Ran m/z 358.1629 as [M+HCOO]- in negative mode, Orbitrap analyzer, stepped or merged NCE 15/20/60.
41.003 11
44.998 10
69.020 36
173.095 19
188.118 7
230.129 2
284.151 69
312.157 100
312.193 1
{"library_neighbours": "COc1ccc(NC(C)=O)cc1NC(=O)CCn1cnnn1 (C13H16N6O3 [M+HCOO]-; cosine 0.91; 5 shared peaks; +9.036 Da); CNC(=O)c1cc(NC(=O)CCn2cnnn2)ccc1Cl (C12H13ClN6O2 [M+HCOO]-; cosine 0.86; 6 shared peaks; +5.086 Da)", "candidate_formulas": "C15H19N7O (-1.3 ppm), C10H19F4N7 (+2.8 ppm), C12H28FN3OS2 (-3.5 ppm); 14 CHNOPSFCl formulas within 5 ppm", "formula": "C15H19N7O", "rdbe": "10", "groups": "amide; benzene ring; imidazole", "smiles": "Cn1c(C(C)C)nc2cc(NC(=O)CCn3cnnn3)ccc21"}
